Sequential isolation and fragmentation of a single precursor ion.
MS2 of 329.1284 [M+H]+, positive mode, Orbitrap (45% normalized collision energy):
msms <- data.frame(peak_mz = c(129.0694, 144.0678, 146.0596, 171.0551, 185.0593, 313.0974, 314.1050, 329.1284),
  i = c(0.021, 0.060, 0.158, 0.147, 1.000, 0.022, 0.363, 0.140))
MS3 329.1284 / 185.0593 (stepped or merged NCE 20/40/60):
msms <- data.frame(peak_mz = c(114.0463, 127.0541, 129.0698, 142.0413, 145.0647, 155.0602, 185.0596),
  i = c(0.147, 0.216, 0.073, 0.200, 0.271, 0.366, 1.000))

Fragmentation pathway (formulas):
C21H17N2O2+, minus C9H8N2 gives C12H9O2+
FORMULA: C21H16N2O2
SMILES: COc1cc2ccccc2cc1C(=O)Nc1cccc2ncccc12
